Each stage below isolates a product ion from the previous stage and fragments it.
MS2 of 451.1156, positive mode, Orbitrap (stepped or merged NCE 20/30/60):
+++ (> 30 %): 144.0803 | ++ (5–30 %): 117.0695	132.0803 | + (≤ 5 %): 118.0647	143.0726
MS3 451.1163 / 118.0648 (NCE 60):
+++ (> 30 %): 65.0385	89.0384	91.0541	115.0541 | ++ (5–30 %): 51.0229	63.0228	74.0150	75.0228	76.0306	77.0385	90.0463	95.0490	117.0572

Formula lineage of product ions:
C21H24FN2O4S2+, minus C13H16FNO4S2 gives C8H8N+
- which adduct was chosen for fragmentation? [M+H]+
- Assigned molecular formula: C21H23FN2O4S2
- Inferred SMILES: Cc1cc(S(=O)(=O)C2CS(=O)(=O)CC2NCCc2c[nH]c3ccccc23)ccc1F
